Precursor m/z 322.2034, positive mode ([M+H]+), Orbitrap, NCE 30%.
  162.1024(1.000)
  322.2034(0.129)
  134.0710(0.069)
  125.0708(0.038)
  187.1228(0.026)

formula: C19H23N5
precursor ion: C19H24N5+
fragments: 162.1024 C9H12N3+; 134.0710 C7H8N3+
smiles: CCc1cnc(N2CC(n3c(C(C)C)nc4ccccc43)C2)nc1
